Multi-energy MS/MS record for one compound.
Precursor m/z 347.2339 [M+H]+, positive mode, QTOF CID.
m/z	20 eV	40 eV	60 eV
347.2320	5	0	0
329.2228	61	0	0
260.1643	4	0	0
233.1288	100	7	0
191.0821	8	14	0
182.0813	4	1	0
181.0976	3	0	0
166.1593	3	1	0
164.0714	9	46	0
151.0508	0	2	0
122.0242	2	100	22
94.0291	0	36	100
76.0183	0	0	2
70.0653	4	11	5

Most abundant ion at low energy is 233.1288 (C13H17N2O2+); at high energy it is 94.0291 (C5H4NO+).
Q: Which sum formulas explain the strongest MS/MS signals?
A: 329.2228 C20H29N2O2+, 233.1288 C13H17N2O2+, 191.0821 C10H11N2O2+, 164.0714 C9H10NO2+, 122.0242 C6H4NO2+, 94.0291 C5H4NO+, 70.0653 C4H8N+
Q: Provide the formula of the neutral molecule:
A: C20H30N2O3
Q: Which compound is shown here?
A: 1-methyl-2-{1-[5-(propan-2-yloxy)pyridine-2-carbonyl]pyrrolidin-2-yl}cyclohexan-1-ol
Q: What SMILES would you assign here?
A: CC(C)Oc1ccc(C(=O)N2CCCC2C2CCCCC2(C)O)nc1
